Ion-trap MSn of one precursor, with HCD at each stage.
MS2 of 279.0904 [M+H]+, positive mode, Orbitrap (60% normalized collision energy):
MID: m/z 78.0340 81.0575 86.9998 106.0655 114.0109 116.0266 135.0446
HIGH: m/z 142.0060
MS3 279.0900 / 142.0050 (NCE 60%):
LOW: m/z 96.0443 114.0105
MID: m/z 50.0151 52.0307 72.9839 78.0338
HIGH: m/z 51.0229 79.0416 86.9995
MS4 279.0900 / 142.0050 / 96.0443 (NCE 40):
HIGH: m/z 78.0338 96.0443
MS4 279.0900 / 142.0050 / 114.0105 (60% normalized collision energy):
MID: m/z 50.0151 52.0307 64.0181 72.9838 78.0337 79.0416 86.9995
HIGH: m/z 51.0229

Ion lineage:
C14H16ClN2O2+, minus C8H11NO gives C6H5ClNO+, minus CO gives C5H5ClN+
Q: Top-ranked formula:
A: C14H15ClN2O2
Q: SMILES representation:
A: Cn1cc(Cl)cc1C(=O)Nc1ccc(CCO)cc1
